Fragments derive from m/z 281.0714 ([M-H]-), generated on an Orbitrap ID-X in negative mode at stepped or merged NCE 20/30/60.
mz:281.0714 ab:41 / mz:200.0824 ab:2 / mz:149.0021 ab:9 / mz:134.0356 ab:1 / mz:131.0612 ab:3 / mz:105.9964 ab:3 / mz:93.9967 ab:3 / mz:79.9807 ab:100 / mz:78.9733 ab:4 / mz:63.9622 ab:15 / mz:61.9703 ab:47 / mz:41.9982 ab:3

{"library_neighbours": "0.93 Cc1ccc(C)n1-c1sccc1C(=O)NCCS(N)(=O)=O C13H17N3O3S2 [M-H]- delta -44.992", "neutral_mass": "282.0787", "formula": "C11H14N4O3S", "precursor_ion": "C11H13N4O3S-", "fragments": "79.9807 H2NO2S-, 63.9622 O2S-, 61.9703 NOS-", "rdbe": "7", "smiles": "Cc1c(C(=O)NCCS(N)(=O)=O)ccc2cncn12"}
